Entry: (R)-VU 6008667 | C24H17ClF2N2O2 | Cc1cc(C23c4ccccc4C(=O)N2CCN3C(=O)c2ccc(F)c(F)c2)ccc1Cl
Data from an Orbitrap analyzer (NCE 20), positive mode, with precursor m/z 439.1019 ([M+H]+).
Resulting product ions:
m=151.075;h=14
m=184.057;h=100 (C9H8F2NO+)
m=256.053;h=77
m=439.105;h=7
